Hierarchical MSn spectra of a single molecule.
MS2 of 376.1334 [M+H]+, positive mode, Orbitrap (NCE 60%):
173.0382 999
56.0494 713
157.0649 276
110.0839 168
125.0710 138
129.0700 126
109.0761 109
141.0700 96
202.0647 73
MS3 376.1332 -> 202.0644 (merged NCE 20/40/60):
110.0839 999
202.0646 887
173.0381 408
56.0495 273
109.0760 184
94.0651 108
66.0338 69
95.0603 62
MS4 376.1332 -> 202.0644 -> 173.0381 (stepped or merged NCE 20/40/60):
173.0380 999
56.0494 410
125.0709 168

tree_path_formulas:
C18H22N3O4S+ -(C11H10O2)-> C7H12N3O2S+ -(CH3N)-> C6H9N2O2S+
FORMULA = C18H21N3O4S
SMILES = C1CN(S(=O)(=O)c2c(C)nn(C)c2C)CCC12OC(=O)c1ccccc12
